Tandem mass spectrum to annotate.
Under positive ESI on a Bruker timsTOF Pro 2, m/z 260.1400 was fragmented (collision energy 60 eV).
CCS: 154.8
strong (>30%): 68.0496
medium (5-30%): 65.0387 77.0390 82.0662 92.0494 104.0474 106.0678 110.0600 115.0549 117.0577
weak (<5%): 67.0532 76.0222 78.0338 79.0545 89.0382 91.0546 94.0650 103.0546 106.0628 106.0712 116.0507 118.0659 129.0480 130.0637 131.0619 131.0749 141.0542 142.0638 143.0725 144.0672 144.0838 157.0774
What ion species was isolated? [M+H]+. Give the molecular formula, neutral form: C14H17N3O2. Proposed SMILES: CNC(=O)c1cccc(NCc2c(C)noc2C)c1.
